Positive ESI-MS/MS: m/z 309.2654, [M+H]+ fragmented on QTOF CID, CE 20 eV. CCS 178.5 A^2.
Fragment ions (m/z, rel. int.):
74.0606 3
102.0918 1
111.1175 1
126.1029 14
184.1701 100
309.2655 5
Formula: C17H32N4O
Smiles: CCCn1c(C)nnc1CN(CCO)C(C)C1CCCCC1
